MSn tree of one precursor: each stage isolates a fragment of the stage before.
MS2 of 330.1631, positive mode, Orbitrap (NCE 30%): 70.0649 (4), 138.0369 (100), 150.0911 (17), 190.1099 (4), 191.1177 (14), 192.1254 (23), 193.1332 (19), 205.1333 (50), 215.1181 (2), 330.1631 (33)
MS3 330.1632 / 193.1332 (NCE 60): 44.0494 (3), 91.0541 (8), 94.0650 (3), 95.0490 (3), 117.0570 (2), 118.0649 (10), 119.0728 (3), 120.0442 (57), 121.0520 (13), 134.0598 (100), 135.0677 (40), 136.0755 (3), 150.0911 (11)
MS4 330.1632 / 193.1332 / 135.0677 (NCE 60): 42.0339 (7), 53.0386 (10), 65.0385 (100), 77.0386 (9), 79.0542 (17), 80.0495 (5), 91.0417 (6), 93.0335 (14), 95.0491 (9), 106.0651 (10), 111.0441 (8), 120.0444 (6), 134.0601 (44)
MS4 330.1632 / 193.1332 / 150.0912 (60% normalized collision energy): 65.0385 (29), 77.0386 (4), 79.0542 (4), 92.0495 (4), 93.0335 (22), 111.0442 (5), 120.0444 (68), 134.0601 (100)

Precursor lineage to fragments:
C18H24N3OS+, minus C7H7NS gives C11H17N2O+, minus C3H8N gives C8H9NO+
C18H24N3OS+, minus C7H7NS gives C11H17N2O+, minus C2H5N gives C9H12NO+
Precursor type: [M+H]+. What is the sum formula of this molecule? C18H23N3OS. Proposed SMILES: COc1ccccc1N1CCN(Cc2nc3c(s2)CCC3)CC1. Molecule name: 1-({4H,5H,6H-cyclopenta[d][1,3]thiazol-2-yl}methyl)-4-(2-methoxyphenyl)piperazine.
